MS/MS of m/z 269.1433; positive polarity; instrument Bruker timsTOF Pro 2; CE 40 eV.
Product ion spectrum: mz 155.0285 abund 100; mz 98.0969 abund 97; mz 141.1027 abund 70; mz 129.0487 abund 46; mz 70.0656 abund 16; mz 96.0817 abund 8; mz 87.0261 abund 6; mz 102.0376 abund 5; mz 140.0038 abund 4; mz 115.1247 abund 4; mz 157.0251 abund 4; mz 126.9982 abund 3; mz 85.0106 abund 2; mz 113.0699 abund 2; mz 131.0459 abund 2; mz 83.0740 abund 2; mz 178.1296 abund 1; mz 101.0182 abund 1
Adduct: [M+H]+
Fragments: 155.0285 C6H7N2OS+, 141.1027 C7H13N2O+, 98.0969 C6H12N+
Formula: C12H20N4OS
Groups: tertiary amine, urea, piperidine, thiazole
Smiles: c1(CC)cnc(NC(=O)NC2CCN(C)CC2)s1
Name: 3-(5-ethyl-1,3-thiazol-2-yl)-1-(1-methylpiperidin-4-yl)urea
